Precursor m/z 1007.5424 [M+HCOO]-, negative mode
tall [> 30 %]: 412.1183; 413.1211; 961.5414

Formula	C48H82O19
Fragments	961.5414 C48H81O19-
Smiles	CC(CCC(OC1OC(COC2OC(CO)C(O)C(O)C2O)C(O)C(O)C1OC1OC(CO)C(O)C(O)C1O)C(C)(C)O)C1CCC2(C)C3CC=C4C(CCC(O)C4(C)C)C3(C)C(O)CC12C
Name	Mogroside III A1
Instrument	Orbitrap ID-X
Collision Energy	NCE 15%
